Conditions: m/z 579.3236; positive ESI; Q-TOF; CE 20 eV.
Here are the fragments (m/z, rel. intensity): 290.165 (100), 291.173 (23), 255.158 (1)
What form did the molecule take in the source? [2M+H]+
Proposed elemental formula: C16H20FN3O
